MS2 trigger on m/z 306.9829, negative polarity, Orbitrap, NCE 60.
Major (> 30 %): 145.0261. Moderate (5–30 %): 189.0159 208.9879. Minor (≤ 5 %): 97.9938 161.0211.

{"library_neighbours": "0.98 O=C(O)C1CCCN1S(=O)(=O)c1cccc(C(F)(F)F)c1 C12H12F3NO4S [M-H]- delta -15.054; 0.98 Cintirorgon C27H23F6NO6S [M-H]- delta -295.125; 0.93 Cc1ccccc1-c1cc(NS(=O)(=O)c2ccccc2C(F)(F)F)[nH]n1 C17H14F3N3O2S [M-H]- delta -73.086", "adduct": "[M-H]-", "neutral_mass": "307.9901", "formula": "C10H7F3N2O2S2", "smiles": "O=S(=O)(Nc1nccs1)c1cccc(C(F)(F)F)c1"}
